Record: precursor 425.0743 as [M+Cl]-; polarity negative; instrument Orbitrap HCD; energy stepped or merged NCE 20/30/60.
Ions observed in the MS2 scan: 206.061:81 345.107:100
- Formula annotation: C19H19FN2O4S
- Putative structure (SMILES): O=C(CCC(=O)N1CCc2sccc2C1)NC(C(=O)O)c1ccccc1F
